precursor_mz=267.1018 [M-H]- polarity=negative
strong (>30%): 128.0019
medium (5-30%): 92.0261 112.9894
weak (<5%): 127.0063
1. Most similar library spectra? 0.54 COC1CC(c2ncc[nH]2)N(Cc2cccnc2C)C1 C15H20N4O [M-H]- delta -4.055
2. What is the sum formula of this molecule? C12H17ClN4O
3. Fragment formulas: 128.0019 C4H3ClN3-; 127.0063 C5H4ClN2-; 112.9894 C4H2ClN2-; 92.0261 C4H2N3-
4. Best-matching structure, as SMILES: CC(Nc1ncc(Cl)cn1)C(=O)NC1CCCC1
5. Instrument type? Bruker timsTOF Pro 2
6. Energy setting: 40 eV
7. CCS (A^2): 167.1
